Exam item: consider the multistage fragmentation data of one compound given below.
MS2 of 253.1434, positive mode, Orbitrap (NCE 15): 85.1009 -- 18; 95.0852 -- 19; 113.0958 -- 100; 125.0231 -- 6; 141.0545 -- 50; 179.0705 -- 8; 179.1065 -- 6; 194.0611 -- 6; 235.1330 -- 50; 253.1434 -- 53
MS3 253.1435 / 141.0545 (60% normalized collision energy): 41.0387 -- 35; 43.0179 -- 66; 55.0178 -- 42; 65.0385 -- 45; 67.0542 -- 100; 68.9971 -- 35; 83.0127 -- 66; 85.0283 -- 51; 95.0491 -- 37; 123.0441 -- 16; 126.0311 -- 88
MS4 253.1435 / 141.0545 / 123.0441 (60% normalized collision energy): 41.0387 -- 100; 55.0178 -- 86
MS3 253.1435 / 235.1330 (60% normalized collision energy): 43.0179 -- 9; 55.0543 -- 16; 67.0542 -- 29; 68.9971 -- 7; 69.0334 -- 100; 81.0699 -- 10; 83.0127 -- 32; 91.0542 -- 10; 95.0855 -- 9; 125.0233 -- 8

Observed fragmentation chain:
C14H21O4+, minus C7H12O gives C7H9O3+, minus H2O gives C7H7O2+
C14H21O4+, minus H2O gives C14H19O3+
1. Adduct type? [M+H-H2O]+
2. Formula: C14H22O5
3. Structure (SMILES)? Cc1c(O)cc(CC(O)C(C)C(O)C(C)C)oc1=O
